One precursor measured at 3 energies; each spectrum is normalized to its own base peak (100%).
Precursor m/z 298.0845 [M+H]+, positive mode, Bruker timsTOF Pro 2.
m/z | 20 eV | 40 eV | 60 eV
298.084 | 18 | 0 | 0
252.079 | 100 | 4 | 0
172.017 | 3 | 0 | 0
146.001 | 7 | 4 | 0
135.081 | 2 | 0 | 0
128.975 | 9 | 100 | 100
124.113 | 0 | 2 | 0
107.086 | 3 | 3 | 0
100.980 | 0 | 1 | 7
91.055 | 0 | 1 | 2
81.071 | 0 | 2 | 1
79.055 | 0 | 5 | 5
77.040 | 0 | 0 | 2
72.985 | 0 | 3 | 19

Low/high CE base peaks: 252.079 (C13H15ClNO2+) / 128.975 (C5H2ClO2+).
1. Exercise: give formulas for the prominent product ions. 252.079 C13H15ClNO2+, 128.975 C5H2ClO2+, 72.985 C3H2Cl+
2. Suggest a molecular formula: C14H16ClNO4
3. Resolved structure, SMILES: O=C(O)C1CC2CCCCC2N1C(=O)c1ccc(Cl)o1
